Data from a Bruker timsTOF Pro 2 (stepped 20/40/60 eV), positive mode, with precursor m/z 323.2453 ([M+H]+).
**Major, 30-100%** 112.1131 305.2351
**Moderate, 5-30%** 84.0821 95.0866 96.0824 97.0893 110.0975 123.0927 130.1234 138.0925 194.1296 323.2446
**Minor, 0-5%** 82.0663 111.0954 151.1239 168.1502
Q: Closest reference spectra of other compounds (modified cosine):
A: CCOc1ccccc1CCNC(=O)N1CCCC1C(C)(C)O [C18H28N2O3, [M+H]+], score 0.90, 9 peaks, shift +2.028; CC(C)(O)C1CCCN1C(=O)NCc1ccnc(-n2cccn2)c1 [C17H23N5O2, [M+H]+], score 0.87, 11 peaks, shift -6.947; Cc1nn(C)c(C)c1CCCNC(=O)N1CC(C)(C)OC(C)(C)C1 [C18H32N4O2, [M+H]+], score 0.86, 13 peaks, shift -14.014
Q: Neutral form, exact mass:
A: 322.2369
Q: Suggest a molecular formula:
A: C17H30N4O2
Q: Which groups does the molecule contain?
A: alcohol; urea; pyrrolidine; pyrazole
Q: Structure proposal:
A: Cc1nn(C)c(C)c1CCCNC(=O)N1CCCC1C(C)(C)O
